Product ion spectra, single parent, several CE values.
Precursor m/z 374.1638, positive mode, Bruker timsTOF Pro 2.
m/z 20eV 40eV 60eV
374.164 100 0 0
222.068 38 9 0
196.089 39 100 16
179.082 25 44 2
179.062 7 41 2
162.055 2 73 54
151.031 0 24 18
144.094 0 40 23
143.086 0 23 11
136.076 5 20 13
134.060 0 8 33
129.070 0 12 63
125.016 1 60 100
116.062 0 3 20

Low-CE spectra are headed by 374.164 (C20H25ClN3O2+); high-CE spectra are headed by 125.016 (C7H6Cl+).
Q: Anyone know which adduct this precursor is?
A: [M+H]+
Q: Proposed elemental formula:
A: C20H24ClN3O2
Q: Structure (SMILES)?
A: CCc1c(C(=O)N2CCC(c3ccc(Cl)cc3)CC2)[nH]c(C)c1C(N)=O
Q: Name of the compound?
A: 5-[4-(4-chlorophenyl)piperidine-1-carbonyl]-4-ethyl-2-methyl-1H-pyrrole-3-carboxamide
